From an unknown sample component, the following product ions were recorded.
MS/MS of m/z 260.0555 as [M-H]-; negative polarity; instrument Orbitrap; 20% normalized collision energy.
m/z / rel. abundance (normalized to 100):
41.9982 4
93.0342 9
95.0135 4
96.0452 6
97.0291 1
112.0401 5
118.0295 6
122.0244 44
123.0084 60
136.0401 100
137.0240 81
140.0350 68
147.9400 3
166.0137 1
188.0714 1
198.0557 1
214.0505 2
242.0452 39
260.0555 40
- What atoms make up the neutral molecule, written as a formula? C13H11NO5
- Putative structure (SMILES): O=C(NC1=CC(=O)C2OC2C1O)c1ccccc1O
- Compound: (+)-DHMEQ
